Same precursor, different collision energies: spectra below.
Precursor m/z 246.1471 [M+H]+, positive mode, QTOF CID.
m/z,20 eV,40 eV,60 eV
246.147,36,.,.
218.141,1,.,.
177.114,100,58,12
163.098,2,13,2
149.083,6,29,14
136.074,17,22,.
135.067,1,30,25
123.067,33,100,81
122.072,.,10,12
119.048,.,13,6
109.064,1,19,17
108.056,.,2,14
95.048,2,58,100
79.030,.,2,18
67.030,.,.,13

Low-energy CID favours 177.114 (C9H13N4+), whereas high-energy CID favours 95.048 (C4H5N3+).
1. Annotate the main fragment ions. 177.114 C9H13N4+; 163.098 C8H11N4+; 149.083 C7H9N4+; 136.074 C6H8N4+; 135.067 C6H7N4+; 123.067 C5H7N4+; 122.072 C6H8N3+; 119.048 C6H5N3+
2. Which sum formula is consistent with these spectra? C11H15N7
3. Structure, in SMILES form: Nc1cc(N2CCC(n3ccnn3)CC2)ncn1
